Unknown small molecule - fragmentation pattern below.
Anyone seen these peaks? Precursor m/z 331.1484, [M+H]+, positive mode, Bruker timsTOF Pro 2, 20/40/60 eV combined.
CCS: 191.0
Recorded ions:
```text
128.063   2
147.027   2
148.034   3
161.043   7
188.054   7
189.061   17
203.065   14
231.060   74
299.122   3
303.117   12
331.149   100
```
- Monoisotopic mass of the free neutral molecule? 330.1402
- Any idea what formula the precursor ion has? C18H23N2O2S+
- m/z 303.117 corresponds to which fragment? C16H19N2O2S+
- What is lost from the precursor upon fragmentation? C2H4 (ethylene) to 303.117; CH4O (methanol) to 299.122
- Proposed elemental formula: C18H22N2O2S
- Ring/double-bond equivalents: 9
- Candidate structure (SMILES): COC1(CC(=O)NCc2ccc(-c3scnc3C)cc2)CCC1
- What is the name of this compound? 2-(1-methoxycyclobutyl)-N-{[4-(4-methyl-1,3-thiazol-5-yl)phenyl]methyl}acetamide
